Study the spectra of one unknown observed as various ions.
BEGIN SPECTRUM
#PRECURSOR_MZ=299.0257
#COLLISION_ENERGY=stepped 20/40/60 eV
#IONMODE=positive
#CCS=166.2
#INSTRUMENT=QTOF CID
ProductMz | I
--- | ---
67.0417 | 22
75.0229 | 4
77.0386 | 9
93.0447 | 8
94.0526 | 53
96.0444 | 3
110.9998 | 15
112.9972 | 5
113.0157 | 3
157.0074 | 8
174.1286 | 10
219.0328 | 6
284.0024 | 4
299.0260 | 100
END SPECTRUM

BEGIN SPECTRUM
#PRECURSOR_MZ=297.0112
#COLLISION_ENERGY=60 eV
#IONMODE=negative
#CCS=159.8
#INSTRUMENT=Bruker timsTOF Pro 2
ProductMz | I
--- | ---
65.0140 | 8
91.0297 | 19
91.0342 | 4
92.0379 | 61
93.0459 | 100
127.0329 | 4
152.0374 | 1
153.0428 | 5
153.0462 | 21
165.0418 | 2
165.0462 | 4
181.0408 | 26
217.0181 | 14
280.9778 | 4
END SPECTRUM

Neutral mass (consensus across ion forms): 298.0184 from 299.0257 as [M+H]+, 298.0185 from 297.0112 as [M-H]-
Question: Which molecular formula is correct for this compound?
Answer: C12H11ClN2O3S
Question: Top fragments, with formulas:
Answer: from the [M-H]- precursor, 280.9778 C11H6ClN2O3S-, 93.0459 C5H5N2-, 92.0379 C5H4N2-, 91.0297 C5H3N2-
Question: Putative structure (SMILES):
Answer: COc1ccc(Cl)cc1S(=O)(=O)Nc1ccncc1
